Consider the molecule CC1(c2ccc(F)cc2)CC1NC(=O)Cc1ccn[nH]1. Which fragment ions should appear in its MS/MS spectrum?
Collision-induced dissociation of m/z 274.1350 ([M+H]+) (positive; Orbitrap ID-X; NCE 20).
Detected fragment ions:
strong (>30%): 149.0762 [C10H10F+] 166.1028 [C10H13FN+] 109.0397 [C5H5N2O+]
medium (5-30%): 138.0663 [C6H8N3O+] 123.0606 [C8H8F+] 126.0663 [C5H8N3O+] 81.0448 [C4H5N2+] 274.1353 [C15H17FN3O+]
